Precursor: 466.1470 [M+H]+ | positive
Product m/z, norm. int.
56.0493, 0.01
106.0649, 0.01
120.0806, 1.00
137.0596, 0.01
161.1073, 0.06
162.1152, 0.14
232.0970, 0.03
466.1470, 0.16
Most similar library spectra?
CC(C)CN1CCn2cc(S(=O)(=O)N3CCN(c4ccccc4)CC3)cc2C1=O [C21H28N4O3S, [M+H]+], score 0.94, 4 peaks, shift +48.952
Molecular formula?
C21H27N3O5S2
Rings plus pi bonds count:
10
Structure, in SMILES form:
COc1ccc(N2CCCCS2(=O)=O)cc1S(=O)(=O)N1CCN(c2ccccc2)CC1
Instrument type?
Orbitrap ID-X, MSn scans merged into one pseudo-MS2
Collision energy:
stepped or merged NCE 15/20/30/40/60
